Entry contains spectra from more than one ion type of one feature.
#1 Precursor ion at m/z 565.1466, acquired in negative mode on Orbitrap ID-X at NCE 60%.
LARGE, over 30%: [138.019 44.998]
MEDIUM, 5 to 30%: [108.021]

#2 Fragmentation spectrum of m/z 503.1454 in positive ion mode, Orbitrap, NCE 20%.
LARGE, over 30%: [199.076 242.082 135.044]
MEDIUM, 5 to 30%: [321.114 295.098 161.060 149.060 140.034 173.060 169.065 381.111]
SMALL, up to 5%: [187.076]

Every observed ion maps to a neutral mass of 520.1484 from 565.1466 as [M+HCOO]-, 520.1487 from 503.1454 as [M+H-H2O]+.
formula: C27H24N2O9
fragments: from the [M+HCOO]- precursor, 138.019 C6H4NO3-, 108.021 C6H4O2-, 44.998 CHO2-
class: Organoheterocyclic compounds / Benzodioxoles
smiles: c1c(C(O)(c2ccc3c(c2)OCO3)C2CCN(C(=O)Oc3ccc([N+](=O)[O-])cc3)CC2)ccc2c1OCO2
